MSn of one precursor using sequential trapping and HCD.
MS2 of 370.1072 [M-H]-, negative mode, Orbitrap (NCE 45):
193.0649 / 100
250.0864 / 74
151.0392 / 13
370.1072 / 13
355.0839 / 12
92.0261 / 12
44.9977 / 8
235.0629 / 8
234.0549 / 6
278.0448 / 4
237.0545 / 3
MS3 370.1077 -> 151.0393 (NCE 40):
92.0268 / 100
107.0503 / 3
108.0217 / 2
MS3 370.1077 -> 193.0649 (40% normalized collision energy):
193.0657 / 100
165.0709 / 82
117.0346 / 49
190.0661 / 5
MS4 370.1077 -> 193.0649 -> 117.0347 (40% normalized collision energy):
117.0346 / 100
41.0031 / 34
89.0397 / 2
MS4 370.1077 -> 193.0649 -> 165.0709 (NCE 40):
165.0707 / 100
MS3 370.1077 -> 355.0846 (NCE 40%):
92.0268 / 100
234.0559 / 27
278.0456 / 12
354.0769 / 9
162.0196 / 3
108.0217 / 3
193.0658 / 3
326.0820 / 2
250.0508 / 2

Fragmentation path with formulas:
C23H16NO4- -(C9H7NO3)-> C14H9O- -(C6H4)-> C8H5O-
C23H16NO4- -(C9H7NO3)-> C14H9O- -(CO)-> C13H9-
C23H16NO4- -(CH3)-> C22H13NO4-
- Candidate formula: C23H17NO4
- What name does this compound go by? 3-methoxy-N-(4-oxo-3-phenyl-4H-chromen-2-yl)benzamide
- Canonical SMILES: COc1cccc(C(=O)Nc2oc3ccccc3c(=O)c2-c2ccccc2)c1
